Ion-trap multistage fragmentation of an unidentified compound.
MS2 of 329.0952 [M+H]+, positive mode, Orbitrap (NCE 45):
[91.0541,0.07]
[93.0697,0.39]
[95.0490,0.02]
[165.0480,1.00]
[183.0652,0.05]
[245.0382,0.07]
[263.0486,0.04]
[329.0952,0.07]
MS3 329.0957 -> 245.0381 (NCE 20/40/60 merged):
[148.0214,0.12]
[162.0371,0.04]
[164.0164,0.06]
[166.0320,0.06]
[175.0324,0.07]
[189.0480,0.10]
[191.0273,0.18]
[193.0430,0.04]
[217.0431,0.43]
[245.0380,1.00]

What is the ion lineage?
C17H17N2O3S+ -(C5H8O)-> C12H9N2O2S+
What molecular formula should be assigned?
C17H16N2O3S
Identify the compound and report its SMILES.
Cc1ccc2nc(NC(=O)C3C4CC5OC(=O)C3C5C4)sc2c1
Common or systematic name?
N-(6-methyl-1,3-benzothiazol-2-yl)-2-oxohexahydro-2H-3,5-methanocyclopenta[b]furan-7-carboxamide
